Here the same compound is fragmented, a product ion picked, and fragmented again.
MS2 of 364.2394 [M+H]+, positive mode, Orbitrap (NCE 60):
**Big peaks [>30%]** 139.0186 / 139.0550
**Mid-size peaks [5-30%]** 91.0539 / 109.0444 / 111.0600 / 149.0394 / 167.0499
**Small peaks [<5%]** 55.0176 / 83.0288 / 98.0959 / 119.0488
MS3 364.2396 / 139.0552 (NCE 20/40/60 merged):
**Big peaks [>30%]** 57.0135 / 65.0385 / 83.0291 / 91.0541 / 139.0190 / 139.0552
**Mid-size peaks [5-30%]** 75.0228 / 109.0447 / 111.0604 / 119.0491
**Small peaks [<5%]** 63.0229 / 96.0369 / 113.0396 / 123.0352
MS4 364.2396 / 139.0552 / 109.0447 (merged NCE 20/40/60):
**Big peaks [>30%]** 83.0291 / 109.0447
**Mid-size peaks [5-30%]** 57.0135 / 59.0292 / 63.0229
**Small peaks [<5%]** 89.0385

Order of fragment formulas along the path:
C20H31FN3O2+, minus C12H23N3O gives C8H8FO+, minus CH2O gives C7H6F+
{"formula": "C20H30FN3O2", "smiles": "CCOc1c(F)cccc1C(=O)N1CCC(CN2CCN(C)CC2)CC1"}
